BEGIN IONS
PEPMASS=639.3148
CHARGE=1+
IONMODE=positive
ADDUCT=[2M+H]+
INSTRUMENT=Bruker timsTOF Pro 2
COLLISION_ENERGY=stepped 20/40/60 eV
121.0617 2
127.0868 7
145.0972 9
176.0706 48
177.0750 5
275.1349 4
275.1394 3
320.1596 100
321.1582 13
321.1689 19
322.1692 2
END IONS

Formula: C16H21N3O4
Precursor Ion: C32H43N6O8+
Smiles: NC(=O)C1(O)CCCN(C(=O)c2cc3c([nH]c2=O)CCCC3)C1
